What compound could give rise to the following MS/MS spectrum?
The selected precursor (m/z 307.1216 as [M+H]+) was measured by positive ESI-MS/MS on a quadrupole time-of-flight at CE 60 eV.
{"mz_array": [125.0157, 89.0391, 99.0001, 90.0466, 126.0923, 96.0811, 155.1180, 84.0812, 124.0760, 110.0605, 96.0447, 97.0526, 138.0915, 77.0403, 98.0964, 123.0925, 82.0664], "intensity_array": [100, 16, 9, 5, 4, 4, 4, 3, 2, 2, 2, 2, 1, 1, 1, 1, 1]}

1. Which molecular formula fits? C16H19ClN2O2
2. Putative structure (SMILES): CN1CC2C(CCCN2C(=O)Cc2ccccc2Cl)C1=O
